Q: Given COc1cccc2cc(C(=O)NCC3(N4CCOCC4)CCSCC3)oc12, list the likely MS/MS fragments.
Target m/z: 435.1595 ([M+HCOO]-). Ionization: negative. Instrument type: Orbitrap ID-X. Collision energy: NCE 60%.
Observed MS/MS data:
44.998 65
117.034 5 C8H5O-
132.021 78 C8H4O2-
147.044 100 C9H7O2-
